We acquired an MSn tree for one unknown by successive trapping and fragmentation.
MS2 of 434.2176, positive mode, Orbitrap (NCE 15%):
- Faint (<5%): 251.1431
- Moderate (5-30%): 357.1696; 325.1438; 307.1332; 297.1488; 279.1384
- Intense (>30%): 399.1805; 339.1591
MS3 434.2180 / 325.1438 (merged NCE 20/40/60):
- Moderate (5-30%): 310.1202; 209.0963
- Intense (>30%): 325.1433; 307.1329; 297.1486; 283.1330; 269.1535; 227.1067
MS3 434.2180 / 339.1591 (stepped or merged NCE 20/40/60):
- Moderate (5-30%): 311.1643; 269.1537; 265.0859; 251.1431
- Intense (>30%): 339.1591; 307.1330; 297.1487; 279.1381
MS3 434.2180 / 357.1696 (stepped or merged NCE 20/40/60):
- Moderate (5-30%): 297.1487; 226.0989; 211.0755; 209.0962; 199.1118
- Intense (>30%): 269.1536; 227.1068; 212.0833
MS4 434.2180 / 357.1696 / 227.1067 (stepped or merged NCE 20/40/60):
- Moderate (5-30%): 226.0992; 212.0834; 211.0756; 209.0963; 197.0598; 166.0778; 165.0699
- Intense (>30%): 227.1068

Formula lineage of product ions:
C23H32NO7+, minus C3H11NO3 gives C20H21O4+
C23H32NO7+, minus C2H9NO3 gives C21H23O4+
C23H32NO7+, minus C2H7NO2 gives C21H25O5+, minus C6H10O3 gives C15H15O2+
Adduct	[M+NH4]+
Formula	C23H28O7
Class	Steroids and steroid derivatives
Np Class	Terpenoids; Diterpenoids
Smiles	COC(=O)C1(C)C(=O)C=CC2(C)c3c(O)cc(C(C)C)cc3C(O)C(OC(C)=O)C12
Reported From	Leonurus sibiricus, Chaiturus marrubiastrum
